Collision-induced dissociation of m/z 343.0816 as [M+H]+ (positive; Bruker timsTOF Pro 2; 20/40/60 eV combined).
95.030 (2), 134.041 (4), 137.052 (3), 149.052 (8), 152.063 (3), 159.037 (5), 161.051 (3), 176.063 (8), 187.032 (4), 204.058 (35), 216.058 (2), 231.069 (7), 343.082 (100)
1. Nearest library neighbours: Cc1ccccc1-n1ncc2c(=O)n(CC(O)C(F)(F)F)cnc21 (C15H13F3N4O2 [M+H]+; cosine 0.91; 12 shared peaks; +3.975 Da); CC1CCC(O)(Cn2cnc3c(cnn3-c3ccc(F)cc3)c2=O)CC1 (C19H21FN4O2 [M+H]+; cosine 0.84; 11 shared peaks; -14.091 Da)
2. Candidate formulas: C14H10F4N4O2 (+1.0 ppm), C12H15F4N2O3P (-3.9 ppm), C15H14N6S2 (+6.4 ppm), C10H15N8O2PS (-9.7 ppm); 108 CHNOPSFCl formulas within 10 ppm
3. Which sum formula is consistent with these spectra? C14H10F4N4O2
4. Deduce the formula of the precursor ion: C14H11F4N4O2+
5. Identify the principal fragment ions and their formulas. 231.069 C8H9F2N4O2+
6. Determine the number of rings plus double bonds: 10
7. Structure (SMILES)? O=c1c2cnn(-c3ccc(F)cc3)c2ncn1CC(O)C(F)(F)F
